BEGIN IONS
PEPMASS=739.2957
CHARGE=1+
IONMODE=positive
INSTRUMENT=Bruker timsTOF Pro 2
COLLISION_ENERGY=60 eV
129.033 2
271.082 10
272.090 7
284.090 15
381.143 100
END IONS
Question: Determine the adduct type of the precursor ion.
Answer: [2M+Na]+
Question: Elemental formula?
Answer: C19H22N2O5
Question: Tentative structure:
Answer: Cc1noc(C)c1COc1ccc(CC(=O)N2CCCC2C(=O)O)cc1
